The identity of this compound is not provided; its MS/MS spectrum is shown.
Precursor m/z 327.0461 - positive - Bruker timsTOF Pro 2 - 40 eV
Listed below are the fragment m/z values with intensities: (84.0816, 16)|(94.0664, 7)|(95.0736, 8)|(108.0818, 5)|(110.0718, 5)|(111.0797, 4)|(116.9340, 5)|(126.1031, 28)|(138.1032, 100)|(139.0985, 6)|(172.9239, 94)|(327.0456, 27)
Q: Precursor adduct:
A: [M+H]+
Q: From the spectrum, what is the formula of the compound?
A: C12H15BrN4O2
Q: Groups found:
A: amide, furan, aryl bromide
Q: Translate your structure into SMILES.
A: CC(C)c1nnc(CNC(=O)c2ccc(Br)o2)n1C
